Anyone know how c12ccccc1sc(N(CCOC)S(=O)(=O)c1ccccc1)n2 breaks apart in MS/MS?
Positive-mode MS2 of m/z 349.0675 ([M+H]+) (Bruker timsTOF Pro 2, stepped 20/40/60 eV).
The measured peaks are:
strong (>30%): 150.0252 [C7H6N2S+] 349.0678 [C16H17N2O3S2+]
medium (5-30%): 96.0029 [C5H4S+] 123.0141 [C6H5NS+] 152.0218 176.0406 [C9H8N2S+]
weak (<5%): 149.0288 175.0328 [C9H7N2S+] 317.0406 [C15H13N2O2S2+]
CCS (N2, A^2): 172.9
